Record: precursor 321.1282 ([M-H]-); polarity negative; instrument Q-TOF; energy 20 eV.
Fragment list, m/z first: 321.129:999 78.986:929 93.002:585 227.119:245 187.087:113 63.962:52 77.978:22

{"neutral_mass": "322.1351", "precursor_ion": "C16H21N2O3S-", "fragments": "227.119 C14H15N2O-, 93.002 C2H5O2S-, 78.986 CH3O2S-", "formula": "C16H22N2O3S", "rdbe": "7", "groups": "amide; sulfone; nitrile; benzene ring", "smiles": "O=C(NC(C)(C)CS(C)(=O)=O)c1ccc(C(C)(C)C#N)cc1"}
